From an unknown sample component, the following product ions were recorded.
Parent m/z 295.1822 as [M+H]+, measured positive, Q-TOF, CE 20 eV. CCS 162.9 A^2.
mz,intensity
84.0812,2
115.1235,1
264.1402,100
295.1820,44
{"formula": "C16H23FN2O2", "smiles": "CNCC1CCCN1C(=O)CCCOc1ccccc1F"}
